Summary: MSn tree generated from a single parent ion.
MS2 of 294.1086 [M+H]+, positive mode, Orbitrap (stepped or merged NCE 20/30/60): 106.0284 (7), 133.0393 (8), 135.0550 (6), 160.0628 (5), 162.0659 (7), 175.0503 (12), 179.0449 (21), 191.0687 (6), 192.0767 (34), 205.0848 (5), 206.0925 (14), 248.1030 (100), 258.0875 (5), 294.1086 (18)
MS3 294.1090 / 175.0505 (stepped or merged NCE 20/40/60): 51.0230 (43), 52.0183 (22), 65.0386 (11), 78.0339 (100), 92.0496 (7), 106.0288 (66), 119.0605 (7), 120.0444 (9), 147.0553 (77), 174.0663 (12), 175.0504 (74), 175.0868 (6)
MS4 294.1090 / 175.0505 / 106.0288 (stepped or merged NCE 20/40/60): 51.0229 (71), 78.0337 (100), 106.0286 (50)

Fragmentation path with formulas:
C13H16N3O5+, minus C4H9NO3 gives C9H7N2O2+
1. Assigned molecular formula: C13H15N3O5
2. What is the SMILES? Cc1cc(C(=O)NCC(C)(O)C(=O)O)c2c(C)noc2n1
